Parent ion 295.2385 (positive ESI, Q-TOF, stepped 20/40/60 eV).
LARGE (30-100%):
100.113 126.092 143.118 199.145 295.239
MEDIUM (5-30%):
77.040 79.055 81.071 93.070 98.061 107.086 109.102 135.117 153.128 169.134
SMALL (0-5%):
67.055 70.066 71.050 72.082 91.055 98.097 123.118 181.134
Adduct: [M+H]+
Neutral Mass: 294.2307
Precursor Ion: C17H31N2O2+
Formula: C17H30N2O2
Rdbe: 4
Smiles: C=C(C)CN(CC)C(=O)NC1CCOC2(CCCCC2)C1
